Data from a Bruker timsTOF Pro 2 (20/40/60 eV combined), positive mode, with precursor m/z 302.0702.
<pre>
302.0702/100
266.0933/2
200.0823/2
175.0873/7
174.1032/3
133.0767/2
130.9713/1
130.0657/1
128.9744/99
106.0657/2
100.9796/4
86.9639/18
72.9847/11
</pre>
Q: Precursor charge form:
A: [M+H]+
Q: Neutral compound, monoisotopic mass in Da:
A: 301.0618
Q: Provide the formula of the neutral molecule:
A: C15H12ClN3O2
Q: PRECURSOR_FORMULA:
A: C15H13ClN3O2+
Q: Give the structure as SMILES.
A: Cc1cc(NC(=O)c2ccoc2Cl)n(-c2ccccc2)n1
